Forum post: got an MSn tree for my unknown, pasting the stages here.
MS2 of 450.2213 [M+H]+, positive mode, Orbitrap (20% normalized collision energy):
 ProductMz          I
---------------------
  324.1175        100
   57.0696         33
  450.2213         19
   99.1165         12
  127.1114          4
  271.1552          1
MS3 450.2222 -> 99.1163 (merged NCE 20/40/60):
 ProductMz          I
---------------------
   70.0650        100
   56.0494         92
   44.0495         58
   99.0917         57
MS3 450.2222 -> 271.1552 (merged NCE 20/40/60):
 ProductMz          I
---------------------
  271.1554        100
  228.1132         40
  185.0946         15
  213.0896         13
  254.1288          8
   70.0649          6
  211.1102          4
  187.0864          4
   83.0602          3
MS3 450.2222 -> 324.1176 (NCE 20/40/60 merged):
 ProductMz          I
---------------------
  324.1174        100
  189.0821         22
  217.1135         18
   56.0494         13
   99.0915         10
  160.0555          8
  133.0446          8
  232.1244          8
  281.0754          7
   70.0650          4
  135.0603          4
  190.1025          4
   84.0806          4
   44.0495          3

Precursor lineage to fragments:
C23H33FN3O3S+ -(C16H18FN3O3S)-> C7H15+
C23H33FN3O3S+ -(C8H14O)-> C15H19FN3O2S+
Molecular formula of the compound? C23H32FN3O3S
Identify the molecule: 1-{4-[5-(4-FLUOROPHENYL)-4-METHYL-1,1-DIOXIDO-3-ISOTHIAZOLYL]-1,4-DIAZEPAN-1-YL}-2-PROPYL-1-PENTANONE
2D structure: C1CN(C2=NS(=O)(=O)C(c3ccc(F)cc3)=C2C)CCCN1C(=O)C(CCC)CCC
